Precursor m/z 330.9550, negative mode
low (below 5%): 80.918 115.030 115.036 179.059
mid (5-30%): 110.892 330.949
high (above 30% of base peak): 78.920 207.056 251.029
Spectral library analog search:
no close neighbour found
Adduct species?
[M-H]-
Formula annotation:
C14H9BrN2OS
Substructure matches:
benzene ring; thiophene; pyrimidine; aryl bromide
Output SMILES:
c1(C=Cc2cc(Br)cs2)nc2ccccc2c(=O)[nH]1
Exam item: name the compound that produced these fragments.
2-[2-(4-bromothiophen-2-yl)ethenyl]-3,4-dihydroquinazolin-4-one
MS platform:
Bruker timsTOF Pro 2
Which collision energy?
40 eV
CCS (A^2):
169.7
